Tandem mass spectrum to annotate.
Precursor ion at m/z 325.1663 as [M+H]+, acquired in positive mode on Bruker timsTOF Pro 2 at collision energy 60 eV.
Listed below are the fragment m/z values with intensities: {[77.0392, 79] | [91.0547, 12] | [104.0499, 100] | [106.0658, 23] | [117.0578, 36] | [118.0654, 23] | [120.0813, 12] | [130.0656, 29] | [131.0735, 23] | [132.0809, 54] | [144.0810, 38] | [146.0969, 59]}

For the [M+H]+ case the neutral comes to 325.1663 - 1.0073 = 324.1590 Da.
Mass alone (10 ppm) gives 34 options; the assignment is C18H20N4O2, error +1.2 ppm, RDBE 11.
Fragment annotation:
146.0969 C10H12N+, loss of C8H9N3O2
144.0810 C10H10N+, loss of C8H11N3O2
132.0809 C9H10N+, loss of C9H11N3O2
131.0735 C9H9N+, loss of C9H12N3O2
130.0656 C9H8N+, loss of C9H13N3O2
117.0578 C8H7N+, loss of C10H14N3O2
106.0658 C7H8N+, loss of C11H13N3O2
104.0499 C7H6N+, loss of C11H15N3O2
77.0392 C6H5+, loss of C12H16N4O2; phenyl
The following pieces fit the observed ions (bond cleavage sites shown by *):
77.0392 *c1ccccc1
On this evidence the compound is 1-{[3-(furan-3-yl)-1,2,4-oxadiazol-5-yl]methyl}-4-phenyl-1,4-diazepane (C18H20N4O2), SMILES c1(-c2noc(CN3CCCN(c4ccccc4)CC3)n2)ccoc1.
